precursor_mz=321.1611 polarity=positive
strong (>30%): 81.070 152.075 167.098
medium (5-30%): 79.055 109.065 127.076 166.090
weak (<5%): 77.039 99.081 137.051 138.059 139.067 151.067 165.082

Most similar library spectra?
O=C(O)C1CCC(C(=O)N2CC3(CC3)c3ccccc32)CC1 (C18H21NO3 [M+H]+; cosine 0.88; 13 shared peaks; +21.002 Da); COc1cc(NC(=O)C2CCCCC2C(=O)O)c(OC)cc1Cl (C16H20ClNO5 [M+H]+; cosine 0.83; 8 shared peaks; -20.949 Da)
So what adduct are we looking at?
[M+H]+
Computed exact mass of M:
320.1536
Predicted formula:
C17H21FN2O3
Can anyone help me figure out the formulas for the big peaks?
167.098 C9H12FN2+, 152.075 C8H9FN2+, 109.065 C7H9O+, 81.070 C6H9+, 79.055 C6H7+
Enter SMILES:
CN1CCN(C(=O)C2CCC(C(=O)O)CC2)c2ccc(F)cc21
Instrument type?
Bruker timsTOF Pro 2
CE:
40 eV
CCS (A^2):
177.1
